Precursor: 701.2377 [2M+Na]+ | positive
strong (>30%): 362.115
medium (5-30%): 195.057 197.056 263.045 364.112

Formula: C17H22ClNO4
Smiles: CCCC(NC(=O)C1(c2ccccc2Cl)CCOCC1)C(=O)O
Instrument: Bruker timsTOF Pro 2
Collision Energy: 60 eV
Ccs: 253.1
